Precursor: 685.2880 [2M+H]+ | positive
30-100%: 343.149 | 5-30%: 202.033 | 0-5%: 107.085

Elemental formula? C19H22N2O2S
Main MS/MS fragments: 202.033 C11H8NOS+
Compound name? {2-[4-(2-methyl-1,3-thiazol-4-yl)benzoyl]-2-azabicyclo[2.2.2]octan-6-yl}methanol
Structure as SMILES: Cc1nc(-c2ccc(C(=O)N3CC4CCC3C(CO)C4)cc2)cs1
MS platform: Bruker timsTOF Pro 2
Collision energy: 60 eV
Collision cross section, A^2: 262.5
